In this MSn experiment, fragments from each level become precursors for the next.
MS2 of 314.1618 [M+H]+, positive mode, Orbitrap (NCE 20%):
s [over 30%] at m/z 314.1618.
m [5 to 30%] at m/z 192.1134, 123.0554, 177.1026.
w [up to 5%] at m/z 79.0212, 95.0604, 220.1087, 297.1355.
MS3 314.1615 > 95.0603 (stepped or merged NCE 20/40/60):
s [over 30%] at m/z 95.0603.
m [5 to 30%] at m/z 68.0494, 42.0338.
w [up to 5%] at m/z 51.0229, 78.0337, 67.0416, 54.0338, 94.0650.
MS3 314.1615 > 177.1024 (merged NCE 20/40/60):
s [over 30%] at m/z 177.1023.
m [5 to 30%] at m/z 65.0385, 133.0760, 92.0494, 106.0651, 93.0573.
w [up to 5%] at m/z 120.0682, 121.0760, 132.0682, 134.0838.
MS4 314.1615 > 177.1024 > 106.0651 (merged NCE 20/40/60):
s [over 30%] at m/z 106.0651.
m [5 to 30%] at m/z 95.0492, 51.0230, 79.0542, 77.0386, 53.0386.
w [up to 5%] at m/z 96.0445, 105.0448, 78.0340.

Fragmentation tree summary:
C16H20N5O2+ -(C11H13N3O2)-> C5H7N2+
C16H20N5O2+ -(C6H7N3O)-> C10H13N2O+
Formula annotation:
C16H19N5O2
What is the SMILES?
c1cc(CNC(=O)c2cnnc(C)c2)nc(N2CCOCC2)c1
